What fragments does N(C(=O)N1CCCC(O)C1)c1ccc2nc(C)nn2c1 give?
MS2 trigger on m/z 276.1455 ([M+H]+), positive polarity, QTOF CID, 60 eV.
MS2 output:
# strong [> 30 %]
106.0409 / 107.0257 / 119.0249 / 175.0626 [C8H7N4O+]
# medium [5–30 %]
79.0296 [C4H3N2+] / 91.0296 / 134.0359
# weak [≤ 5 %]
76.0188 / 132.0565 [C7H6N3+] / 137.0356 / 148.0517 / 160.0391
